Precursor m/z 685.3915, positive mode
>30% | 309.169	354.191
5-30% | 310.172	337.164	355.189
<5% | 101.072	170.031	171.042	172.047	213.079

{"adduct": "[2M+Na]+", "formula": "C17H25N5O2", "precursor_ion": "C34H50N10NaO4+", "fragments": "354.191 C17H25N5NaO2+; 337.164 C17H22N4NaO2+; 309.169 C16H22N4NaO+", "groups": "amide, tertiary amine, pyrazole, pyrimidine", "smiles": "NC(=O)CN(CCC1CCCCC1)Cc1cc(=O)n2nccc2[nH]1", "instrument": "Bruker timsTOF Pro 2", "collision_energy": "60 eV", "ccs": "279.5"}
